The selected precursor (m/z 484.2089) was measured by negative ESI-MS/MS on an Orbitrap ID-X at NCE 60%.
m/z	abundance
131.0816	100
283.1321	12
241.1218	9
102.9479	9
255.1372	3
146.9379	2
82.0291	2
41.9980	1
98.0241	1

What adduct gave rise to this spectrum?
[M-H]-
Mass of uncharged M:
485.2162
Assigned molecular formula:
C25H31N3O7
Elemental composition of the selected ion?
C25H30N3O7-
To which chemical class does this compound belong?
Coumarins and derivatives
Proposed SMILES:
Cc1c(CC(=O)NC(CCCNC(N)=O)C(=O)O)c(=O)oc2c(C)c3occ(C(C)(C)C)c3cc12
Known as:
EiM07-29236
